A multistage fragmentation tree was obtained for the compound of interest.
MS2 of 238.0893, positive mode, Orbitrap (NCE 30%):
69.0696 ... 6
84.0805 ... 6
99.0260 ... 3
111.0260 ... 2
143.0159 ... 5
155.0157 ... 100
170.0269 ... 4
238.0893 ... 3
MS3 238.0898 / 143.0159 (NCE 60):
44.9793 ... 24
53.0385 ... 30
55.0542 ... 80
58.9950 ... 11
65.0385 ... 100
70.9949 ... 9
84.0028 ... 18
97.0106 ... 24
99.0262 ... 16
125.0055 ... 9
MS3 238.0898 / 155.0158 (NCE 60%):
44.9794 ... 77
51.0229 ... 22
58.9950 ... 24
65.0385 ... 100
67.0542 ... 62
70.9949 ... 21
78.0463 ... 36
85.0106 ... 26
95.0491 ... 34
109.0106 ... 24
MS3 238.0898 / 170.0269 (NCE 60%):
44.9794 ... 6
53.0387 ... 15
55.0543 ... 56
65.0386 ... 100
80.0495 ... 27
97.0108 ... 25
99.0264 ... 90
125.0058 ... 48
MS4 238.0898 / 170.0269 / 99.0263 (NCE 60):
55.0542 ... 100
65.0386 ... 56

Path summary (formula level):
C12H16NO2S+, minus C6H9N gives C6H7O2S+
C12H16NO2S+, minus C5H9N gives C7H7O2S+
C12H16NO2S+, minus C5H8 gives C7H8NO2S+, minus C2HNO2 gives C5H7S+
adduct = [M+H]+
formula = C12H15NO2S
smiles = O=C(O)c1cc2c(s1)CN(C1CCCC1)C2
name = 5-cyclopentyl-5,6-dihydro-4H-thieno[2,3-c]pyrrole-2-carboxylic acid
